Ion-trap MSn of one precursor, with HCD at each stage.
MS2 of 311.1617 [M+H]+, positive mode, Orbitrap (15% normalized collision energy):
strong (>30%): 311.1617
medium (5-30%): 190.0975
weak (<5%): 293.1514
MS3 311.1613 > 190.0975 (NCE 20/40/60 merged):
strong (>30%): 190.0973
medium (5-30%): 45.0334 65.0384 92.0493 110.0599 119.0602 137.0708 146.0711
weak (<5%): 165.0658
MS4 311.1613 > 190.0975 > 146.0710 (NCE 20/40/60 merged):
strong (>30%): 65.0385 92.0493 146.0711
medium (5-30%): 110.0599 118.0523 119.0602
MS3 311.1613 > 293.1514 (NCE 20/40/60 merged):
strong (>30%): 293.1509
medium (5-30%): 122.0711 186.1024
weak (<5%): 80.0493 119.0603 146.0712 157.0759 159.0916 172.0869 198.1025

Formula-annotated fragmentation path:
C16H19N6O+ -(C6H7N3)-> C10H12N3O+ -(C2H4O)-> C8H8N3+
C16H19N6O+ -(H2O)-> C16H17N6+
Formula: C16H18N6O
Smiles: c1(N2CCN(C(=O)c3cc(C4CC4)ncn3)CC2)ncccn1
